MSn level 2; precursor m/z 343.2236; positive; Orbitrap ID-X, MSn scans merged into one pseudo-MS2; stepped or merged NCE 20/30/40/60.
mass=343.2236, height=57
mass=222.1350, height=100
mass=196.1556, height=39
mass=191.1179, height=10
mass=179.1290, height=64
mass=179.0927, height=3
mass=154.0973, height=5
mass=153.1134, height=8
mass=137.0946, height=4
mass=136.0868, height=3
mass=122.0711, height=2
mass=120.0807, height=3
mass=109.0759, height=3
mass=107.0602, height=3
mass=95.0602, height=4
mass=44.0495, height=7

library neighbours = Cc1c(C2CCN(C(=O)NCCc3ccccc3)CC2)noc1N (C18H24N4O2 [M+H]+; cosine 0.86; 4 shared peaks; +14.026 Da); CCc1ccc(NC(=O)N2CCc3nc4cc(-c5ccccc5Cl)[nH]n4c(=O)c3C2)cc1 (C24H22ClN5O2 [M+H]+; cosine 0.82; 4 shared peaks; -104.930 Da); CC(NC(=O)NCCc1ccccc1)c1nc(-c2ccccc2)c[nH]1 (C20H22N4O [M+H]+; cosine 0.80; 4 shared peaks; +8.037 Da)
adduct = [M+H]+
neutral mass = 342.2168
formula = C18H26N6O
fragments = 222.1350 C10H16N5O+, 196.1556 C9H18N5+, 191.1179 C11H15N2O+, 179.1290 C9H15N4+, 153.1134 C7H13N4+
rdbe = 9
smiles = Cc1cc(N(C)C)nc(NCCNC(=O)Nc2ccc(C)c(C)c2)n1
